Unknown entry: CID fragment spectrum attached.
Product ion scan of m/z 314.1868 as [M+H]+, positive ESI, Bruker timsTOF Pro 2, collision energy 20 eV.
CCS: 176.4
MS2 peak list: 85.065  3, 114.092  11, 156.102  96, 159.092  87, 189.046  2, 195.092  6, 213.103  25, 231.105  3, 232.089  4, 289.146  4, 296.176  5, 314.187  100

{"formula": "C18H23N3O2", "groups": "amide, benzene ring, pyridine", "smiles": "Cc1ccc2cccc(NC(=O)CCNC(=O)C(C)(C)C)c2n1"}
